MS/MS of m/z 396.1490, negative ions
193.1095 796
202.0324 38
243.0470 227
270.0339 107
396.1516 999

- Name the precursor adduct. [M-H]-
- Give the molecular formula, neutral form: C20H23N5O2S
- Deduced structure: O=C1CCc2cc(-c3csc(NC(=O)N4CCC5CNCC5C4)n3)ccc2N1
- Instrument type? Bruker timsTOF Pro 2
- Energy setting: 40 eV
- Collision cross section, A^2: 209.4
